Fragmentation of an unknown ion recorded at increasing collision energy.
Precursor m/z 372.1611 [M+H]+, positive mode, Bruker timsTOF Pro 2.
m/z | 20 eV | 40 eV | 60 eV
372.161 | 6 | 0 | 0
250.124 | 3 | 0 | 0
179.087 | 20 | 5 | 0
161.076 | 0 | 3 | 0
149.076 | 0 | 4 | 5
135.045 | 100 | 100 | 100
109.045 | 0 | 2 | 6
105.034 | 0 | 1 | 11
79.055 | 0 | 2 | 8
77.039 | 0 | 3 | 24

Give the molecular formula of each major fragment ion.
179.087 C11H12FO+; 135.045 C8H7O2+; 105.034 C7H5O+; 77.039 C6H5+
From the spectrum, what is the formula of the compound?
C21H22FNO4
Which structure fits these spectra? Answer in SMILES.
c1(C2(C(=O)N(C)Cc3ccc4c(c3)OCO4)CCOCC2)cccc(F)c1
